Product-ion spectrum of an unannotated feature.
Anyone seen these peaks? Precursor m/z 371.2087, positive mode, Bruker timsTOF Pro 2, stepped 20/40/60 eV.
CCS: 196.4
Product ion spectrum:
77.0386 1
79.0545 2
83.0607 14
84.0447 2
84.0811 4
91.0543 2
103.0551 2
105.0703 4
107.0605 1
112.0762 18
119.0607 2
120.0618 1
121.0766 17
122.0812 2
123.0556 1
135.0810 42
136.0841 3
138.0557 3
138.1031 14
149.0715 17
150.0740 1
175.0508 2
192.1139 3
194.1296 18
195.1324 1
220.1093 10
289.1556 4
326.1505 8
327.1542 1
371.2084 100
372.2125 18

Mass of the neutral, [M+H]+ basis: 371.2087 - 1.0073 = 370.2014 Da
With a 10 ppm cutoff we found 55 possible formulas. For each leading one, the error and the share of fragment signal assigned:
C20H26N4O3 +2.5 ppm, 88%
C15H27ClN8O +4.8 ppm, 87%
C14H27N8O2P +5.3 ppm, 88%
Rather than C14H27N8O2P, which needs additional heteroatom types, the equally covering C20H26N4O3 is selected (+2.5 ppm, RDBE 10).
My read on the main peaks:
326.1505 C18H20N3O3+, loss of dimethylamine or ethylamine (C2H7N)
220.1093 C11H14N3O2+, loss of C9H13NO
194.1296 C10H16N3O+, loss of C10H11NO2
149.0715 C8H9N2O+, loss of C12H18N2O2
138.1031 C7H12N3+, loss of C13H15NO3
135.0810 C9H11O+, loss of C11H16N4O2
121.0766 C7H9N2+, loss of C13H18N2O3
112.0762 C6H10NO+, loss of C14H17N3O2
83.0607 C4H7N2+, loss of C16H20N2O3
Annotated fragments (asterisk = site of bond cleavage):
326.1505 *C(=O)CC(C(=O)NCc1cc(C)cc(OC)c1)C(*)c1nccn1C
220.1093 *C(=O)C1CC(=O)N(CC)C1c1nccn1C
194.1296 *C1CC(=O)N(CC)C1c1nccn1C
138.1031 *C(c1nccn1C)N(*)CC
So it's CCN1C(=O)CC(C(=O)NCc2cc(C)cc(OC)c2)C1c1nccn1C, which fits C20H26N4O3.
